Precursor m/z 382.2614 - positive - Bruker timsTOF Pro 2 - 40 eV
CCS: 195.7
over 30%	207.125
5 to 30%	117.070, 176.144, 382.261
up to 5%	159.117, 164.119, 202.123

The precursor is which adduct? [M+H]+
Which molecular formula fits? C22H31N5O
Output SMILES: CC(C)c1nc2n(n1)CC(NC(=O)N1CCc3ccccc3C(C)(C)C1)CC2
